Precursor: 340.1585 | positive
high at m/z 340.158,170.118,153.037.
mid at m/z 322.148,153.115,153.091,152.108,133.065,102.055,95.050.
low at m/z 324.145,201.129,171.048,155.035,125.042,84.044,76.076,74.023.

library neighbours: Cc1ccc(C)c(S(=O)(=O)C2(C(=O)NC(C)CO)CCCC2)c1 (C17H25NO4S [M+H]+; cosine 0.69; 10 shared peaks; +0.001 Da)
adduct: [M+H]+
neutral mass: 339.1504
formula: C17H25NO4S
precursor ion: C17H26NO4S+
rdbe: 6
groups: amide, sulfone, alcohol, benzene ring
smiles: Cc1ccc(C)c(S(=O)(=O)C2(C(=O)NCCCO)CCCC2)c1
instrument: Bruker timsTOF Pro 2
collision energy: 20 eV
ccs: 175.5
